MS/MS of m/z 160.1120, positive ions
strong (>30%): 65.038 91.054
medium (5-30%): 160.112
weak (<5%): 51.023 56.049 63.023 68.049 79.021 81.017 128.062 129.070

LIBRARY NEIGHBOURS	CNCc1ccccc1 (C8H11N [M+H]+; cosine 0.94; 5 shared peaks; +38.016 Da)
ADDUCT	[M+H]+
FORMULA	C11H13N
FRAGMENTS	91.054 C7H7+, 65.038 C5H5+, 63.023 C5H3+, 51.023 C4H3+
DIAGNOSTIC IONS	91.054 = benzyl/tropylium
CLASS	Phenylmethylamines
SMILES	C#CCN(C)Cc1ccccc1
NAME	pargyline
INSTRUMENT	Orbitrap ID-X, MSn scans merged into one pseudo-MS2
COLLISION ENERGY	stepped or merged NCE 20/30/40/60
